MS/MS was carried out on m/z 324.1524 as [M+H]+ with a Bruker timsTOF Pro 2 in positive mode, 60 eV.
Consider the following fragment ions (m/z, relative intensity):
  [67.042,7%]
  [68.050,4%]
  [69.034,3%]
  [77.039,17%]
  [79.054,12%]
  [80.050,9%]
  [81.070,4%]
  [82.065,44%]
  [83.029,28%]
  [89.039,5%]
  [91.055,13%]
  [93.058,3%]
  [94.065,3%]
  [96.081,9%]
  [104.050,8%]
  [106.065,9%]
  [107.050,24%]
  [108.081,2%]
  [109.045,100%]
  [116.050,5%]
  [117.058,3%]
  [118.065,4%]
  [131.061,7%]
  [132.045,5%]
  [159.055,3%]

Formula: C16H19F2N3O2
Known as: rac-3-{[2-(difluoromethoxy)phenyl]methyl}-5-{[(3R,4R)-4-methylpyrrolidin-3-yl]methyl}-1,2,4-oxadiazole
Elucidated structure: CC1CNCC1Cc1nc(Cc2ccccc2OC(F)F)no1
